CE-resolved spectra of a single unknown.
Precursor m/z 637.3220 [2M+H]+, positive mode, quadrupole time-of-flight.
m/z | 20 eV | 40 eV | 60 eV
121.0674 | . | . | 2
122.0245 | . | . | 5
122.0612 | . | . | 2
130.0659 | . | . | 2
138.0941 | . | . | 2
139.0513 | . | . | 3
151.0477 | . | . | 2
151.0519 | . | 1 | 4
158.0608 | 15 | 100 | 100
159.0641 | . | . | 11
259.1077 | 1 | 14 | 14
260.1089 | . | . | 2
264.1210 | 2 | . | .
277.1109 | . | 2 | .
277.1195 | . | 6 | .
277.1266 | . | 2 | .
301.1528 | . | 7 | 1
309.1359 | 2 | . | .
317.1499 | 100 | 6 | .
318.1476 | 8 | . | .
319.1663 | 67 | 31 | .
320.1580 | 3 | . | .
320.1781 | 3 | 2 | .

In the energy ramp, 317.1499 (C17H21N2O4+) starts as the base peak and 158.0608 (C10H8NO+) ends as it.
1. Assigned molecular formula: C17H22N2O4
2. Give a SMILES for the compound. CC(C)Oc1cccnc1C(=O)N1CCC2(CC1)CC2C(=O)O
